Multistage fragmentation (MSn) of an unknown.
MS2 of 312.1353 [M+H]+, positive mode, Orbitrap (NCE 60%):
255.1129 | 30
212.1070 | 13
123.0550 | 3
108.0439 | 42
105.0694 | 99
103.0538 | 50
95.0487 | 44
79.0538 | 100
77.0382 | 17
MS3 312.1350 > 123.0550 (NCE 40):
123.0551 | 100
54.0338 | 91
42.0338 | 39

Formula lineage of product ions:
C17H18N3O3+ -(C11H11NO2)-> C6H7N2O+
What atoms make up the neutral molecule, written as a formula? C17H17N3O3. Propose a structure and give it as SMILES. c1cc(C)c(Oc2ccc(CN3C(=O)CNC3=O)cn2)cc1C.
